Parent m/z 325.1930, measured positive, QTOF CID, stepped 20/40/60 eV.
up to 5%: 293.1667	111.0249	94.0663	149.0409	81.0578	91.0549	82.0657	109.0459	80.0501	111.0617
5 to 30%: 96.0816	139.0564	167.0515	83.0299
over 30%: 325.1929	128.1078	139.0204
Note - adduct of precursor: [M+H]+
Q: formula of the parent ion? C17H26FN2O3+
Fragment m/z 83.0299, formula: C5H4F+
Precursor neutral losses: CH4O (methanol) to 293.1667
Which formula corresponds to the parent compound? C17H25FN2O3
What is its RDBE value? 6
Structure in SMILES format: CCOc1c(F)cccc1C(=O)N(C)CC1CC(OC)CN1C
